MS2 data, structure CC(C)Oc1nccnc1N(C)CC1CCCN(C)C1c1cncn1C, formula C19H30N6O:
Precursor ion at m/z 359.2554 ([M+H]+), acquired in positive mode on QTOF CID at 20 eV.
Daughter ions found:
LARGE, over 30%	180.114 [C9H14N3O+]
MEDIUM, 5 to 30%	138.067 [C6H8N3O+] 192.150 [C11H18N3+] 359.256 [C19H31N6O+]
SMALL, up to 5%	110.097 [C7H12N+]
